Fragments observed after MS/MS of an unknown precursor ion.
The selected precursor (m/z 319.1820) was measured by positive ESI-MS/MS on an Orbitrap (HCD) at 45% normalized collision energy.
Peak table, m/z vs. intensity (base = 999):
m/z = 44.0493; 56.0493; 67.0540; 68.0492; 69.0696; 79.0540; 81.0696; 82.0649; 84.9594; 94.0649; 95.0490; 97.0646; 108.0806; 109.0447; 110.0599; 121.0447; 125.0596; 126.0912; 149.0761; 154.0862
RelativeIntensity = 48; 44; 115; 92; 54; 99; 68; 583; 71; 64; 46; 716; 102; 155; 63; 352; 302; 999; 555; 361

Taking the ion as [M+H]+, the neutral mass is 319.1820 - 1.0073 = 318.1747 Da.
For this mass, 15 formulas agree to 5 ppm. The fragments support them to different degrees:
C11H23FN8S -1.0 ppm, 55%
C18H23FN2O2 +1.2 ppm, 99%
C15H24F2N2O3 -2.4 ppm, 80%
C16H28FO3P -4.0 ppm, 32%
C21H22N2O +4.7 ppm, 63%
Of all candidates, C18H23FN2O2 explains the product ions best (+1.2 ppm, RDBE 8).
Main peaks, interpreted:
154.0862 C8H12NO2+, loss of C10H12FN
149.0761 C10H10F+, loss of C8H14N2O2
126.0912 C7H12NO+, loss of C11H12FNO
125.0596 C7H9O2+, loss of C11H15FN2
121.0447 C8H6F+, loss of C10H18N2O2
109.0447 C7H6F+, loss of C11H18N2O2; fluorobenzyl
97.0646 C6H9O+, loss of C12H15FN2O
82.0649 C5H8N+, loss of C13H16FNO2
67.0540 C5H7+, loss of C13H17FN2O2
Fragment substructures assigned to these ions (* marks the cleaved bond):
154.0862 *C(=O)C12CNCC1CCOC2
149.0761 *CC1(c2ccc(F)cc2)CC1
126.0912 *C12CNCC1CCOC2
Candidate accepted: C1CC1(CNC(=O)C12CNCC1CCOC2)c1ccc(F)cc1, C18H23FN2O2.
Exact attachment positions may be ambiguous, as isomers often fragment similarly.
